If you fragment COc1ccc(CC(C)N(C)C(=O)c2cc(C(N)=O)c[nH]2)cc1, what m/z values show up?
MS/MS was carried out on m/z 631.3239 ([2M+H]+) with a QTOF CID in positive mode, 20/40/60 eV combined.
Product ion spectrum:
Dominant [30-100%]	149.097 316.166
Intermediate [5-30%]	121.066 180.140 299.141
Minor [0-5%]	168.076
CCS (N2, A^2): 238.9
